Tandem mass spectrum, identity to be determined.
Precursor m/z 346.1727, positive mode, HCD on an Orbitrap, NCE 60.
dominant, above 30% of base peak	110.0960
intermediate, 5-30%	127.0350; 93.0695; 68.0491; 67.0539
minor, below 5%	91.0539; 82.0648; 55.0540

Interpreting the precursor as [M+H]+ gives M = 346.1727 - 1.0073, i.e. 345.1654 Da.
24 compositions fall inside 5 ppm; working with C19H21F2N3O (+0.4 ppm; RDBE 10).
Fragment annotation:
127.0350 C7H5F2+, loss of C12H17N3O
110.0960 C7H12N+, loss of C12H10F2N2O
93.0695 C7H9+, loss of C12H13F2N3O
68.0491 C4H6N+, loss of C15H16F2N2O
67.0539 C5H7+, loss of C14H15F2N3O
Everything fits C(C(=O)N1C2CCC1CC(n1cc(C)cn1)C2)c1ccc(F)cc1F, a C19H21F2N3O molecule.
